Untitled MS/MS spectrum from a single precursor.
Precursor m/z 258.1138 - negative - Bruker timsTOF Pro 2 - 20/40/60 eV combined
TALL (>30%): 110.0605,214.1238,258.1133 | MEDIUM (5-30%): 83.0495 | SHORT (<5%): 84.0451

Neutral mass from [M-H]-: 258.1138 + 1.0073 = 259.1211 Da.
Candidates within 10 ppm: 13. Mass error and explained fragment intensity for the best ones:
C15H17NO3 +0.9 ppm, 100%
C12H18FNO4 -3.5 ppm, 100%
C9H18N5O2P +4.9 ppm, 100%
Equal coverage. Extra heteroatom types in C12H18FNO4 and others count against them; C15H17NO3 stands (+0.9 ppm, RDBE 8).
Main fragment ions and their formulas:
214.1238 C14H16NO-, loss of carbon dioxide (CO2)
110.0605 C6H8NO-, loss of C9H8O2
84.0451 C4H6NO-, loss of C11H10O2
83.0495 C5H7O-, loss of C10H9NO2
Solution: 2-[(3-phenylcyclobutyl)carbamoyl]cyclopropane-1-carboxylic acid (C15H17NO3), SMILES O=C(O)C1CC1C(=O)NC1CC(c2ccccc2)C1.
